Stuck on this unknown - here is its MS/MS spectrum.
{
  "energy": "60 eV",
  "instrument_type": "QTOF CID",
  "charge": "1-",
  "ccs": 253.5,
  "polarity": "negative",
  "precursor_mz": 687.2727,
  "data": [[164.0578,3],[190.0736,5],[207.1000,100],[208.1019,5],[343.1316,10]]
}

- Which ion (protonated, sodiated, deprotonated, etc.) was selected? [2M-H]-
- Chemical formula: C16H17FN6O2
- Proposed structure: c1(NCCNC(=O)Cc2ccc(F)cc2)nc2c(cnn2C)c(=O)[nH]1
